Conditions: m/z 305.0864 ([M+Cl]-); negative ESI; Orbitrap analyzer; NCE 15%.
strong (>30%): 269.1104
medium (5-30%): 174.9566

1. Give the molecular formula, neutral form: C16H15FN2O
2. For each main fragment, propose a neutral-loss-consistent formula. 269.1104 C16H14FN2O-
3. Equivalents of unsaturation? 10
